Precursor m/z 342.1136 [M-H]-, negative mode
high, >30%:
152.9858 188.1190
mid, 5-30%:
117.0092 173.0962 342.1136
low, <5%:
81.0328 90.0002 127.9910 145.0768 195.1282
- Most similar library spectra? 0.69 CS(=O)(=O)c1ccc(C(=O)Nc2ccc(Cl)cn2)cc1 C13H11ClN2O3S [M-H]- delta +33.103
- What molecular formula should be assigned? C17H18ClN5O
- SMILES: c1(NC(=O)c2cc(C(C)C)nc3c2c(C)nn3C)ccc(Cl)cn1
- Instrument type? Bruker timsTOF Pro 2
- CE: 40 eV
- Collision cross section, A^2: 252.6
